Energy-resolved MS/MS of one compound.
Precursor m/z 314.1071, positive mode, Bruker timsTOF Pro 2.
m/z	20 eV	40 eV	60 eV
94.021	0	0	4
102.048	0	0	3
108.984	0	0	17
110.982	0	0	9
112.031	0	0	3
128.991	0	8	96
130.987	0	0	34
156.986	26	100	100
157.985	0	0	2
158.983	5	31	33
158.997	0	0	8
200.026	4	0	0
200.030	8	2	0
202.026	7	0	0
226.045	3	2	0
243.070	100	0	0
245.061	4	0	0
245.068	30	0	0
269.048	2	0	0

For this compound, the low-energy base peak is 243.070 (C11H13ClFN2O+) and the high-energy base peak is 156.986 (C7H3ClFO+).
Adduct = [M+H]+
Fragments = 243.070 C11H13ClFN2O+; 156.986 C7H3ClFO+; 128.991 C6H3ClF+; 108.984 C6H2Cl+
Formula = C14H17ClFN3O2
Smiles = CCNC(=O)N1CCN(C(=O)c2cc(Cl)ccc2F)CC1
